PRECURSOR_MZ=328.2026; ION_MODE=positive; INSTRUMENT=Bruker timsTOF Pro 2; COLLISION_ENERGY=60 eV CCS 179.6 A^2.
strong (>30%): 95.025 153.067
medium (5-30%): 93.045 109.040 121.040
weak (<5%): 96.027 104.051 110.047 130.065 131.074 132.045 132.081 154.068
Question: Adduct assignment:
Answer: [M+H]+
Question: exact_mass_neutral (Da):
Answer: 327.1947
Question: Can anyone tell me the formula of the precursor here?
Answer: C19H26N3O2+
Question: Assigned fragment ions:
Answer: 153.067 C7H9N2O2+; 121.040 C6H5N2O+; 109.040 C5H5N2O+; 95.025 C4H3N2O+; 93.045 C5H5N2+
Question: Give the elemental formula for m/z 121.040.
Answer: C6H5N2O+
Question: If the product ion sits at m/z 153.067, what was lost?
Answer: C12H17N
Question: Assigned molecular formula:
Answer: C19H25N3O2
Question: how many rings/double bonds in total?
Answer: 9
Question: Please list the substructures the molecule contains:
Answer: amide, methoxy, benzene ring, pyrazole
Question: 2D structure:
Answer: c1cc(C(=O)N2c3ccccc3CCC2C(C)C)nn1CCOC
